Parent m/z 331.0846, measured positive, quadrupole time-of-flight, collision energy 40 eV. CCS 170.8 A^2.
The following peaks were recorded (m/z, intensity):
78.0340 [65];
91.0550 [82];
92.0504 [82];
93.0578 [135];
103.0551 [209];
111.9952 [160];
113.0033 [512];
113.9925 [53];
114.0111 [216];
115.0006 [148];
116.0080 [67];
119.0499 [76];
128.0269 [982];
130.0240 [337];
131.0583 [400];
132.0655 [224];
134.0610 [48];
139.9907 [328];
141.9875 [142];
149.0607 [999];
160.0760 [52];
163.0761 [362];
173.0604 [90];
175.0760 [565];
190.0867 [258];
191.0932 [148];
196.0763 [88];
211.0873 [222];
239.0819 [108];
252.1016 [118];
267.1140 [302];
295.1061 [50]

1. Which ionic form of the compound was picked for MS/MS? [M+H]+
2. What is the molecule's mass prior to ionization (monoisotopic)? 330.0771
3. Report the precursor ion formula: C17H16ClN2O3+
4. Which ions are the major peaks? 267.1140 C16H15N2O2+; 190.0867 C11H12NO2+; 175.0760 C11H11O2+; 163.0761 C10H11O2+; 149.0607 C9H9O2+; 139.9907 C6H3ClNO+; 114.0111 C5H5ClN+; 113.0033 C8HO+
5. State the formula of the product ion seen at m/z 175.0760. C11H11O2+
6. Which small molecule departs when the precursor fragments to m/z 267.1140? CHClO
7. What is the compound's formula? C17H15ClN2O3
8. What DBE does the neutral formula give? 11
9. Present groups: amide; benzene ring; pyridine; aryl chloride
10. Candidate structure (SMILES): O=C(NC1CC1c1ccc2c(c1)OCCO2)c1ccncc1Cl
